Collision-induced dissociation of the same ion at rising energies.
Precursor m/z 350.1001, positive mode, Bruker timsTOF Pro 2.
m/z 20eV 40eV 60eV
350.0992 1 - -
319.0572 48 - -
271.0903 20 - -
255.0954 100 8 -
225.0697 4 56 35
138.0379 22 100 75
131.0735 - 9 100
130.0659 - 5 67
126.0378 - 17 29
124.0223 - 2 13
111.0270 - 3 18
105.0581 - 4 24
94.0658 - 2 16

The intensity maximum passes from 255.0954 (C15H15N2S+) at low energy to 131.0735 (C9H9N+) at high energy.
{"adduct": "[M+H]+", "fragments": "319.0572 C15H15N2O2S2+, 255.0954 C15H15N2S+, 225.0697 C10H13N2O2S+, 138.0379 C7H8NS+, 131.0735 C9H9N+, 130.0659 C9H8N+, 126.0378 C6H8NS+, 124.0223 C6H6NS+", "formula": "C16H19N3O2S2", "smiles": "CNS(=O)(=O)c1ccc2c(c1)CCN2Cc1cnc(C2CC2)s1"}
